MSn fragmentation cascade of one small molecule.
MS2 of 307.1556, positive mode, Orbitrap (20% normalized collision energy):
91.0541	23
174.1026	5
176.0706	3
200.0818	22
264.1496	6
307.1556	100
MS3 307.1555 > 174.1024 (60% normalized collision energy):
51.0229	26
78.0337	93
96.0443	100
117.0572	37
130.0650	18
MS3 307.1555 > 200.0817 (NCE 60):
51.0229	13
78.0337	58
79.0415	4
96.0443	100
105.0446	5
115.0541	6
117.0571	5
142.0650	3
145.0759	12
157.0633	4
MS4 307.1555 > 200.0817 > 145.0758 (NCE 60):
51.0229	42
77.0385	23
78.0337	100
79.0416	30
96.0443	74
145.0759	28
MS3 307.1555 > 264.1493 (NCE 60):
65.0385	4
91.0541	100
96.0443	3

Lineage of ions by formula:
C18H19N4O+ -(C8H7NO)-> C10H12N3+
C18H19N4O+ -(C7H9N)-> C11H10N3O+ -(C2HNO)-> C9H9N2+
C18H19N4O+ -(CHNO)-> C17H18N3+
- Which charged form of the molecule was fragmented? [M+H]+
- Empirical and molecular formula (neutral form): C18H18N4O
- SMILES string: CCc1c(C(=O)NCc2ccccc2)cnn1-c1ccccn1
